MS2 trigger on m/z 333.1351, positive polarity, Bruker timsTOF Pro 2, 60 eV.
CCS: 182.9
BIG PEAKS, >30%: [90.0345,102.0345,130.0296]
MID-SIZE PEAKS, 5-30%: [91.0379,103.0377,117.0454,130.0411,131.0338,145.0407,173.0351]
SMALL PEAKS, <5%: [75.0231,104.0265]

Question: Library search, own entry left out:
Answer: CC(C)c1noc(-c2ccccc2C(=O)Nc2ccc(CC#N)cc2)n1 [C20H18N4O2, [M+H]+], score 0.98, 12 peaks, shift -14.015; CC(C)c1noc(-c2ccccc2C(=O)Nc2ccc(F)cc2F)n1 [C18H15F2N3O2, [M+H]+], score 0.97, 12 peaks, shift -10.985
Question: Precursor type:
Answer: [M+H]+
Question: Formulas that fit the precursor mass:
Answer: C19H16N4O2 (+1.5 ppm), C9H25N4O5PS (-1.5 ppm), C9H22F2N6OS2 (+4.1 ppm); 65 CHNOPSFCl formulas within 10 ppm
Question: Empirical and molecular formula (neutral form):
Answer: C19H16N4O2
Question: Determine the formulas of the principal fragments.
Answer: 173.0351 C9H5N2O2+; 145.0407 C8H5N2O+; 130.0296 C8H4NO+; 117.0454 C7H5N2+; 102.0345 C7H4N+; 90.0345 C6H4N+; 75.0231 C6H3+
Question: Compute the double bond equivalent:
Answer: 14
Question: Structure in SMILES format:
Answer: CC(C)c1noc(-c2ccccc2C(=O)Nc2cccc(C#N)c2)n1
